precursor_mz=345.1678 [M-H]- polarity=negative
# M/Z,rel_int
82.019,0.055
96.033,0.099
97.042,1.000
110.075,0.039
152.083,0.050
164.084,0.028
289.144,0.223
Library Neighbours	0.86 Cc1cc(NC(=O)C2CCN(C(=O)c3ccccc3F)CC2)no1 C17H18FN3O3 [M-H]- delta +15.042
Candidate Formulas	C16H22N6O3 (-0.8 ppm), C16H27FN2O3S (+7.0 ppm), C10H24F2N6O5 (-7.4 ppm), C16H22F4N4 (-8.6 ppm), C11H28F2N6S2 (-9.9 ppm); 50 CHNOPSFCl formulas within 10 ppm
Formula	C16H22N6O3
Groups	amide, tertiary amine, morpholine
Smiles	Cc1cc(NC(=O)C(C)N2CCOC(CNc3cccnn3)C2)no1
Name	N-(5-methyl-1,2-oxazol-3-yl)-2-(2-{[(pyridazin-3-yl)amino]methyl}morpholin-4-yl)propanamide
Instrument	Bruker timsTOF Pro 2
Collision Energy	40 eV
Ccs	183.4
